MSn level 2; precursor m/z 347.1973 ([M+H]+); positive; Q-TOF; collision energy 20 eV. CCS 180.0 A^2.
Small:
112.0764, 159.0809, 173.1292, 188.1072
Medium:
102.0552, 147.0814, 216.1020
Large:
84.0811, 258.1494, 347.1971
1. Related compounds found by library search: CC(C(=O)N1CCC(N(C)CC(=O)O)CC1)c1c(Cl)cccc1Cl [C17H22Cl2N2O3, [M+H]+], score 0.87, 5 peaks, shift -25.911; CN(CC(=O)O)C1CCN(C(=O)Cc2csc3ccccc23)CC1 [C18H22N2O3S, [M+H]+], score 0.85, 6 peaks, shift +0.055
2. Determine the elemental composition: C19H26N2O4
3. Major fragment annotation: 258.1494 C16H20NO2+; 216.1020 C13H14NO2+; 188.1072 C12H14NO+; 173.1292 C8H17N2O2+; 147.0814 C10H11O+; 112.0764 C6H10NO+; 102.0552 C4H8NO2+; 84.0811 C5H10N+
4. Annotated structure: Cc1cc2c(cc1C)C(C(=O)N1CCC(N(C)CC(=O)O)CC1)CO2
